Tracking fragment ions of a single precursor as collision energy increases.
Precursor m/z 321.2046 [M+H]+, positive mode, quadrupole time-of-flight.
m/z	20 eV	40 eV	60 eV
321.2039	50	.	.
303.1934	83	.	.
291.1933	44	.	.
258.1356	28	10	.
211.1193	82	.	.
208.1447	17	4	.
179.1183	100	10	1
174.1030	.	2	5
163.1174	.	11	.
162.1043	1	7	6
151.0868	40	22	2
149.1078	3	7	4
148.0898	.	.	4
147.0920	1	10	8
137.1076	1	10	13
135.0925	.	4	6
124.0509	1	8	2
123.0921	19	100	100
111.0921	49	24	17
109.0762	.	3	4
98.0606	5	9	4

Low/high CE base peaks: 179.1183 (C10H15N2O+) / 123.0921 (C7H11N2+).
Which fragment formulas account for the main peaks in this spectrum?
303.1934 C15H23N6O+; 291.1933 C14H23N6O+; 258.1356 C13H16N5O+; 211.1193 C9H15N4O2+; 208.1447 C11H18N3O+; 179.1183 C10H15N2O+; 151.0868 C8H11N2O+; 147.0920 C9H11N2+
Formula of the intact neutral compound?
C15H24N6O2
Best-matching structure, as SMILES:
Cc1nn(C)c(C)c1C1OCCC1NCc1nc(N(C)C)no1
